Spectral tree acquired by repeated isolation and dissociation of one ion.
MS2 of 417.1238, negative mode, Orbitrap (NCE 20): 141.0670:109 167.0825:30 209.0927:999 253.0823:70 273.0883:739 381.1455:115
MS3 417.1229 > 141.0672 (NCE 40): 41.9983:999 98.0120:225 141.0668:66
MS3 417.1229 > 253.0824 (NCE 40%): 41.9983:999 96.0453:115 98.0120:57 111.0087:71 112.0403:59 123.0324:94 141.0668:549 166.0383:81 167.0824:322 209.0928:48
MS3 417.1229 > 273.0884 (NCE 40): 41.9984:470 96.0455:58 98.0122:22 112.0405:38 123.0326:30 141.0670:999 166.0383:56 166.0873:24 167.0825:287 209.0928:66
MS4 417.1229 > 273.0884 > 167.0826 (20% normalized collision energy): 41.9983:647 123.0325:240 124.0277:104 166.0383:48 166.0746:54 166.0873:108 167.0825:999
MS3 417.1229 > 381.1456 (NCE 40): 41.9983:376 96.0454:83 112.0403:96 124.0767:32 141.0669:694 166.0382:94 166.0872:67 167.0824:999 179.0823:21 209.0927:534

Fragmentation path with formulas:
C18H23ClFN2O6- -(C12H14ClFO4)-> C6H9N2O2-
C18H23ClFN2O6- -(C7H10ClFO)-> C11H13N2O5-
C18H23ClFN2O6- -(C4H10ClFO2)-> C14H13N2O4- -(C6H2O2)-> C8H11N2O2-
C18H23ClFN2O6- -(ClH)-> C18H22FN2O6-
Which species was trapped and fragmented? [M+Cl]-
Which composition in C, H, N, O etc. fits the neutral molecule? C18H23FN2O6
SMILES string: N(C(=O)C(NC(=O)OCc1ccccc1)C(C)C)C(CC(=O)O)C(=O)CF
